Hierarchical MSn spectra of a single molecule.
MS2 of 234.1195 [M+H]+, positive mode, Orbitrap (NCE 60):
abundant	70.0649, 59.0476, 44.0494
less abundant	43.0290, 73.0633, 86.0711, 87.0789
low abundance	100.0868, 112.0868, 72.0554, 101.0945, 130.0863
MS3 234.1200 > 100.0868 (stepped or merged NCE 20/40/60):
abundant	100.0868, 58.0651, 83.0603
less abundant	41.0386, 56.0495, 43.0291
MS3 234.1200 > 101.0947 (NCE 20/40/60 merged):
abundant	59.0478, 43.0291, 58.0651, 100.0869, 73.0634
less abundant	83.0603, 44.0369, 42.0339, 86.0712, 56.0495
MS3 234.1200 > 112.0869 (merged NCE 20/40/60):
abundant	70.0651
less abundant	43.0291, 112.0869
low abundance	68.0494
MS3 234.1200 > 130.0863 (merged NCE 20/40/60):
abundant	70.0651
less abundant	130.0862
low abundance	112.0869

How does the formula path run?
C7H16N5O4+ -(C3H6N2O4)-> C4H10N3+
C7H16N5O4+ -(C3H5N2O4)-> C4H11N3+
C7H16N5O4+ -(C2H6N2O4)-> C5H10N3+
C7H16N5O4+ -(CH4N4O2)-> C6H12NO2+
Formula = C7H15N5O4
Class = Carboxylic acids and derivatives / Amino acids, peptides, and analogues
Smiles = COC(=O)C(N)CCCN=C(N)N[N+](=O)[O-]
